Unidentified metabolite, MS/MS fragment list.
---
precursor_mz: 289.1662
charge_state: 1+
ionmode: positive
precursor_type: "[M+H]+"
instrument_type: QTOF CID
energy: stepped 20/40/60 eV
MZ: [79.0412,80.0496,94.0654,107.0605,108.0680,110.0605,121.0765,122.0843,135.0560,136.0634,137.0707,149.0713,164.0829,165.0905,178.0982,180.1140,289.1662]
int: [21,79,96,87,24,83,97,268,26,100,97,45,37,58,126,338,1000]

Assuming [M+H]+, what neutral mass results? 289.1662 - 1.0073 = 288.1589 Da.
Neutral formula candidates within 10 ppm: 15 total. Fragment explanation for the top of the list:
C15H20N4O2 +1.0 ppm, 100%
C10H21ClN8 +4.0 ppm, 95%
C13H25N2O3P -4.7 ppm, 96%
C8H17FN10O +6.4 ppm, 100%
Tied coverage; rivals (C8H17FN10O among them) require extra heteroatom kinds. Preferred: C15H20N4O2, +1.0 ppm, RDBE 8.
MS2 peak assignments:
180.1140 C9H14N3O+, loss of C6H7NO
178.0982 C9H12N3O+, loss of C6H9NO
137.0707 C7H9N2O+, loss of C8H12N2O
136.0634 C7H8N2O+, loss of C8H13N2O
122.0843 C7H10N2+, loss of C8H11N2O2
121.0765 C7H9N2+, loss of C8H12N2O2
94.0654 C6H8N+, loss of C9H13N3O2
Compound: c1(N(C)C)cc(C(=O)N(C)Cc2c(C)noc2C)ccn1; Formula: C15H20N4O2
